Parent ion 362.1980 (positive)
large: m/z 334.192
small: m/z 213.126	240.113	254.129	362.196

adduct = [M+H]+
formula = C21H23N5O
fragments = 334.192 C21H24N3O+
smiles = C#CCCC1(CCC(=O)Nc2ccc(-c3cn4c(n3)CCCC4)cc2)N=N1
instrument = Bruker timsTOF Pro 2
collision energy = 20 eV
ccs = 203.2
